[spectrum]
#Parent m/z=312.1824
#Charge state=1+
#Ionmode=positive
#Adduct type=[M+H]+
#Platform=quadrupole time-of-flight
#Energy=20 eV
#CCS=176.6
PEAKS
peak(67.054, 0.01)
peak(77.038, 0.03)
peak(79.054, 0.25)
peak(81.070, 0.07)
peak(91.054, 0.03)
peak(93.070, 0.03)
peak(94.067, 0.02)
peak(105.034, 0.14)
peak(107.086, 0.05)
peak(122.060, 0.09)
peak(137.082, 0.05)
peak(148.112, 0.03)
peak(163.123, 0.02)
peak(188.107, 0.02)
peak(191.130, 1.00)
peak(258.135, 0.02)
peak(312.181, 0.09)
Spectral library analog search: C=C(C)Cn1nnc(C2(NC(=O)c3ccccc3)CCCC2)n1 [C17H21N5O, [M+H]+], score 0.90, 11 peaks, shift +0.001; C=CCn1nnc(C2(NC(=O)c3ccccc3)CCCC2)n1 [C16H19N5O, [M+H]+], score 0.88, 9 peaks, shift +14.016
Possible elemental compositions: C9H23ClFN9 (+0.7 ppm), C17H21N5O (+1.6 ppm), C9H25N7O3S (+3.7 ppm), C16H26ClN3O (-4.2 ppm), C14H27F2NO2S (+6.6 ppm); 20 CHNOPSFCl formulas within 10 ppm
Which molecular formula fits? C17H21N5O
Main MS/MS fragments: 191.130 C10H15N4+; 137.082 C6H9N4+; 122.060 C7H8NO+; 105.034 C7H5O+; 79.054 C6H7+
Diagnostic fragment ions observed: 105.034 = benzoyl; 77.038 = phenyl
Structure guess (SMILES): C(=O)(NC1(c2nnn(CC3CC3)n2)CCCC1)c1ccccc1
